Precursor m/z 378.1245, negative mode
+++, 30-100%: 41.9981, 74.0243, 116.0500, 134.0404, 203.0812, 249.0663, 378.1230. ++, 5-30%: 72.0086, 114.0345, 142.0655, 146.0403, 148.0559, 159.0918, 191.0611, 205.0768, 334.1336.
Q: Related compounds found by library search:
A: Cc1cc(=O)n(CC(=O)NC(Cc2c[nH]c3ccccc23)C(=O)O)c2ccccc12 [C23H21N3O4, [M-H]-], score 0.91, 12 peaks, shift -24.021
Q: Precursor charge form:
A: [M-H]-
Q: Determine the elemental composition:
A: C21H18FN3O3
Q: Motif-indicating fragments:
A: 74.0243 = glycinate, 41.9981 = cyanate
Q: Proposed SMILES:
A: O=C(Cn1ccc2ccc(F)cc21)NC(Cc1c[nH]c2ccccc12)C(=O)O
Q: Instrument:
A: Orbitrap ID-X, MSn scans merged into one pseudo-MS2
Q: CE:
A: NCE 20/30/40/60 merged
